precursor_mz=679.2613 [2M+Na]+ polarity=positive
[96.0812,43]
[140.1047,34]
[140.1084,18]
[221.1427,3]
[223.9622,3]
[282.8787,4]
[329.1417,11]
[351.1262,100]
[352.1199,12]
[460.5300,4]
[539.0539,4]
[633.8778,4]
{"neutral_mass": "328.1354", "formula": "C16H22ClFN2O2", "smiles": "CN1CCC(CC(=O)NC(CO)c2cccc(Cl)c2F)CC1", "instrument": "Bruker timsTOF Pro 2", "collision_energy": "60 eV", "ccs": "259.6"}
